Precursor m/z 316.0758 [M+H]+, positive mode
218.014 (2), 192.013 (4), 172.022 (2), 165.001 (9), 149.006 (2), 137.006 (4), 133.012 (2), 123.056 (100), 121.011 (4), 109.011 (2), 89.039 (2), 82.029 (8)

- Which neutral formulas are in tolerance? C15H11ClFN5 (-0.6 ppm), C15H13N3O3S (+2.4 ppm), C10H20Cl2N3O2P (+4.8 ppm); 63 CHNOPSFCl formulas within 10 ppm
- Formula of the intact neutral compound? C15H13N3O3S
- How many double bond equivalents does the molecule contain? 11
- What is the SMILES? Cc1c(C(=O)Nc2ccc3sc(C(=O)O)cc3c2)cnn1C
- Instrument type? Bruker timsTOF Pro 2
- Collision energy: 60 eV
- CCS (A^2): 177.4
